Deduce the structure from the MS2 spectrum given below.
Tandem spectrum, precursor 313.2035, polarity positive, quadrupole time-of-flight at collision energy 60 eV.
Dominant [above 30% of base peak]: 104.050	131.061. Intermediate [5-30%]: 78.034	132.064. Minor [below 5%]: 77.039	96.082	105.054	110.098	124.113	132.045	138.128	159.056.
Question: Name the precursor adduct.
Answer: [M+H]+
Question: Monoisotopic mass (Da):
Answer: 312.1950
Question: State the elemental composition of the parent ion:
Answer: C18H25N4O+
Question: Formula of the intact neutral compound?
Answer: C18H24N4O
Question: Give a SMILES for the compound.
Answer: O=C(Cc1cnn2ccccc12)N1CCCC(C2CCCN2)C1
